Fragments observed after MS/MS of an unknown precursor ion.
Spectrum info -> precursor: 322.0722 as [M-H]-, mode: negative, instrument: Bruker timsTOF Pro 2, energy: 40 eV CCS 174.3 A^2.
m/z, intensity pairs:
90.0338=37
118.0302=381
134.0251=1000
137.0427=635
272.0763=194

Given [M-H]-, one obtains M = 322.0722 + 1.0073 = 323.0795 Da.
70 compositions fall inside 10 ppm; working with C16H15F2NO2S (+1.0 ppm; RDBE 9).
Top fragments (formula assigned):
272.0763 C15H14NO2S-, loss of CF2
137.0427 C8H9S-, loss of C8H5F2NO2
134.0251 C7H4NO2-, loss of C9H10F2S
118.0302 C7H4NO-, loss of C9H10F2OS
90.0338 C6H4N-, loss of C10H10F2O2S
Cleaved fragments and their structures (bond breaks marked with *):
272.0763 *Oc1ccccc1NC(=O)c1cc2c(s1)CCCC2
137.0427 *c1cc2c(s1)CCCC2
134.0251 *Oc1ccccc1NC(*)=O
118.0302 *C(=O)Nc1ccccc1*
The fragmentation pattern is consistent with O=C(Nc1ccccc1OC(F)F)c1cc2c(s1)CCCC2, formula C16H15F2NO2S.
